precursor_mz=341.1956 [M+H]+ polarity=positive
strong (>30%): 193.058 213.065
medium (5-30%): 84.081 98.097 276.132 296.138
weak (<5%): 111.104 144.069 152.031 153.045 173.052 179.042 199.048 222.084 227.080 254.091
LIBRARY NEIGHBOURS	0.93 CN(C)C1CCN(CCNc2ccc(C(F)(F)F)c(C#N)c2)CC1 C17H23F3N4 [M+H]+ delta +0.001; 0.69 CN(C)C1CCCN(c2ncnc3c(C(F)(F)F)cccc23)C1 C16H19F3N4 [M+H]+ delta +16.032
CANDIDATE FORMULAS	C12H21FN10O (-0.2 ppm), C12H29N4O5P (+2.3 ppm), C17H23F3N4 (+2.5 ppm), C14H32N2O3S2 (+8.5 ppm); 35 CHNOPSFCl formulas within 10 ppm
FORMULA	C17H23F3N4
FRAGMENTS	296.138 C15H17F3N3+; 213.065 C10H8F3N2+; 193.058 C10H7F2N2+
SMILES	CN(C)C1CCN(CCNc2cc(C#N)ccc2C(F)(F)F)CC1
INSTRUMENT	Bruker timsTOF Pro 2
COLLISION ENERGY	40 eV
CCS	173.6
